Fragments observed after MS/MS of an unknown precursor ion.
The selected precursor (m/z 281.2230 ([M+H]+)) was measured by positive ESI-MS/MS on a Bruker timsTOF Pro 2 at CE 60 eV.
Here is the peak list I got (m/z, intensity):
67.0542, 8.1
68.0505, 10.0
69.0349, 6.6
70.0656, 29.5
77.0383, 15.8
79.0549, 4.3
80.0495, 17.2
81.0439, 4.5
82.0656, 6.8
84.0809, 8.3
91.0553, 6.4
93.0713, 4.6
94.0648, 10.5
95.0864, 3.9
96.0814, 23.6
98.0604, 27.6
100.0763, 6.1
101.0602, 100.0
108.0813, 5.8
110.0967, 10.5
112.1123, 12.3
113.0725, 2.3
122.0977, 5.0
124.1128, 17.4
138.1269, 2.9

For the [M+H]+ case the neutral comes to 281.2230 - 1.0073 = 280.2157 Da.
Neutral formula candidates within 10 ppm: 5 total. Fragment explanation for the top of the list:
C9H28N8S -0.1 ppm, 16%
C16H28N2O2 +2.3 ppm, 100%
C9H25FN8O +7.8 ppm, 46%
In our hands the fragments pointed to C16H28N2O2: +2.3 ppm, RDBE 4.
Can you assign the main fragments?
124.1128 C8H14N+, loss of C8H15NO2
112.1123 C7H14N+, loss of C9H15NO2
110.0967 C7H12N+, loss of C9H17NO2
101.0602 C5H9O2+, loss of C11H20N2
98.0604 C5H8NO+, loss of C11H21NO
96.0814 C6H10N+, loss of C10H19NO2
80.0495 C5H6N+, loss of C11H23NO2
77.0383 C6H5+, loss of C10H24N2O2
70.0656 C4H8N+, loss of C12H21NO2
Q: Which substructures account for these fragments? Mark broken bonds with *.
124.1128 *C1CCCN(C2CC2)C1*
101.0602 *CCCC(=O)OC
96.0814 *CCCN(*)C1CC1
80.0495 *CCN(*)C1CC1
Confirmed: COC(=O)CCCN1CCC2C(CCCN2C2CC2)C1 (C16H28N2O2).
